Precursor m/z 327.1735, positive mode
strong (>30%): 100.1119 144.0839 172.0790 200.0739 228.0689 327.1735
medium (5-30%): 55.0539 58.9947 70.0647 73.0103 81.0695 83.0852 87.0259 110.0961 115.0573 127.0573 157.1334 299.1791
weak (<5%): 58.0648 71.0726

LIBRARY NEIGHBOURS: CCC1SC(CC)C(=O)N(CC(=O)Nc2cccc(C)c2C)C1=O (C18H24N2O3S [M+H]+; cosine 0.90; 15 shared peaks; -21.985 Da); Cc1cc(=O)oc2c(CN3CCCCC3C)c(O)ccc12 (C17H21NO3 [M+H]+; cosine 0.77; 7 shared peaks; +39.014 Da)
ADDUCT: [M+H]+
NEUTRAL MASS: 326.1664
FORMULA: C16H26N2O3S
PRECURSOR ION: C16H27N2O3S+
SMILES: CCC1SC(CC)C(=O)N(CC(=O)NC2CCCCC2)C1=O
NAME: N-cyclohexyl-2-(2,6-diethyl-3,5-dioxothiomorpholin-4-yl)acetamide
INSTRUMENT: Orbitrap ID-X
COLLISION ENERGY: NCE 20/30/60 merged
